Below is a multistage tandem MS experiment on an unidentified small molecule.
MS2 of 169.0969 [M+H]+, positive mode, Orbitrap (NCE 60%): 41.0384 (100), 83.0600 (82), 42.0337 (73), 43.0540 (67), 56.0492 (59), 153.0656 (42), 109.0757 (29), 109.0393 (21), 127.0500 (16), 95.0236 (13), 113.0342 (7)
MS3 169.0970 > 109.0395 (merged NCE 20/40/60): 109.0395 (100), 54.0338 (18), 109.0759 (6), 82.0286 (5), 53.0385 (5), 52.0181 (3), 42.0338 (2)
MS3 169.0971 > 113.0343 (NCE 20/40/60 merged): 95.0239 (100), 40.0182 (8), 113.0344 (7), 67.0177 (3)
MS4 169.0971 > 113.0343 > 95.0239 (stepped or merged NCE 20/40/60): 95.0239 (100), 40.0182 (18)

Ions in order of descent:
C8H13N2O2+ -(C3H8O)-> C5H5N2O+
C8H13N2O2+ -(C4H8)-> C4H5N2O2+ -(H2O)-> C4H3N2O+
Determine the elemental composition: C8H12N2O2
2D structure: CC(C)c1cc(C(=O)O)n(C)n1
